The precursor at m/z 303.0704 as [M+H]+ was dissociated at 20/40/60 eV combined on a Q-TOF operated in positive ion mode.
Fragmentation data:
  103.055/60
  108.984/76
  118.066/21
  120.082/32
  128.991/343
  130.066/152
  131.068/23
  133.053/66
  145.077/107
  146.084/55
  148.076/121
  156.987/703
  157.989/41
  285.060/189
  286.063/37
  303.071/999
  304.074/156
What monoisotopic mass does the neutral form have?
302.0622
Ion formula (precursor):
C16H13ClFN2O+
What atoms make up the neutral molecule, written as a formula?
C16H12ClFN2O
Give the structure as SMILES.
Cc1cc2cc(NC(=O)c3cc(Cl)ccc3F)ccc2[nH]1
